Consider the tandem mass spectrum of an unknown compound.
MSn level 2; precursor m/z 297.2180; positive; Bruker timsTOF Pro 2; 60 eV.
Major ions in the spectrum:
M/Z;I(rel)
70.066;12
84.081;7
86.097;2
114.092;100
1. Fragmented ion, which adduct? [M+H]+
2. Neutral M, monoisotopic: 296.2100
3. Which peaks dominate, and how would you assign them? 114.092 C6H12NO+, 84.081 C5H10N+, 70.066 C4H8N+
4. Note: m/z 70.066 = C4H8N+
5. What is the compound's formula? C16H28N2O3
6. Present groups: amide; tertiary amine; morpholine
7. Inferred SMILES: CC(C(=O)N1CCOC2(CCCCC2)C1)N1CCOCC1
